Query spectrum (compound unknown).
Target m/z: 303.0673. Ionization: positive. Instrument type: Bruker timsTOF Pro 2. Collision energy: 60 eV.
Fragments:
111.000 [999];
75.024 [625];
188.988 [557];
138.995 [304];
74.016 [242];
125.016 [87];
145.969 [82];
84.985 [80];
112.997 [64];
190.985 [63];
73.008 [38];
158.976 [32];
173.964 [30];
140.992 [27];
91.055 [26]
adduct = [M+H]+
precursor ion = C13H17Cl2N2O2+
formula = C13H16Cl2N2O2
rdbe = 6
groups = amide, methoxy, tertiary amine, benzene ring, pyrrolidine, aryl chloride
smiles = COc1cc(Cl)c(CN2CCC(C(N)=O)C2)cc1Cl
